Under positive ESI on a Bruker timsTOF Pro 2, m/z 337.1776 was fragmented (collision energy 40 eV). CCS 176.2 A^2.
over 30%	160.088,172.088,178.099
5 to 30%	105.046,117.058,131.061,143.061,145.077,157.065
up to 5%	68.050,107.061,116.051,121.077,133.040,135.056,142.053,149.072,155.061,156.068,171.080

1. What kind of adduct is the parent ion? [M+H]+
2. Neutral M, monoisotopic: 336.1699
3. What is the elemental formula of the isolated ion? C18H21N6O+
4. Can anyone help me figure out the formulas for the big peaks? 178.099 C9H12N3O+, 172.088 C10H10N3+, 160.088 C9H10N3+, 143.061 C9H7N2+, 131.061 C8H7N2+
5. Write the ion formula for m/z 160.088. C9H10N3+
6. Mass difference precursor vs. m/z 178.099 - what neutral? C9H9N3
7. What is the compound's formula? C18H20N6O
8. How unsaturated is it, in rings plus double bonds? 12
9. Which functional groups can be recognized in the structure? amide, aniline nitrogen, pyridine, pyrazole
10. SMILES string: CN(C)C(=O)c1ccnc(NCc2cn(C)nc2-c2cccnc2)c1
